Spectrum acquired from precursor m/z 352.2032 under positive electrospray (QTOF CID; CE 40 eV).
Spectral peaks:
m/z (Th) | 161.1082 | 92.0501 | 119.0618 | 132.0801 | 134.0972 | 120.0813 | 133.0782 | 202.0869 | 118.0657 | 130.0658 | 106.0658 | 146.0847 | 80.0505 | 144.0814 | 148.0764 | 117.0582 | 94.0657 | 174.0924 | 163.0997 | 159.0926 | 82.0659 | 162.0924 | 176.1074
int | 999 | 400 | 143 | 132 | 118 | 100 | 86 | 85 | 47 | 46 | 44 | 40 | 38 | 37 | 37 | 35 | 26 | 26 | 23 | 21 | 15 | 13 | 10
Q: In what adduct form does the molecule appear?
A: [M+H]+
Q: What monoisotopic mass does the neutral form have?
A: 351.1947
Q: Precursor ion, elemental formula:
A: C21H26N3O2+
Q: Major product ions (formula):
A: 161.1082 C10H13N2+, 134.0972 C9H12N+, 132.0801 C9H10N+, 119.0618 C7H7N2+, 92.0501 C6H6N+
Q: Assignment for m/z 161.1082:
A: C10H13N2+
Q: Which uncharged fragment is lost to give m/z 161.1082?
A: C11H13NO2
Q: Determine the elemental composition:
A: C21H25N3O2
Q: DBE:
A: 11
Q: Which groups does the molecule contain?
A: amide, methoxy, tertiary amine, benzene ring, pyridine
Q: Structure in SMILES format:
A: C(=O)(CN(Cc1ccccn1)C1CC1)N1CCCc2cc(OC)ccc21
